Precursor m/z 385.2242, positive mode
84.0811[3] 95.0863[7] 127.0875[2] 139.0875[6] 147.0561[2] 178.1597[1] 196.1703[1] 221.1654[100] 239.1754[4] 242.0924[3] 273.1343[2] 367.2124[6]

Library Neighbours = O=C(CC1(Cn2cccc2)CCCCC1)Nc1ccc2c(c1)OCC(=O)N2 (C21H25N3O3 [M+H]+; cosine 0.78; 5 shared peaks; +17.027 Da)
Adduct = [M+H]+
Neutral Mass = 384.2161
Formula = C21H28N4O3
Fragments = 367.2124 C21H27N4O2+, 239.1754 C13H23N2O2+, 221.1654 C13H21N2O+, 139.0875 C7H11N2O+, 95.0863 C7H11+
Neutral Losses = H2O (water) to 367.2124
Smiles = C1CN(CC2(O)CCCCC2)CCC1NC(=O)c1nc2ccccc2c(=O)[nH]1
Instrument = Bruker timsTOF Pro 2
Collision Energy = 40 eV
Ccs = 200.4
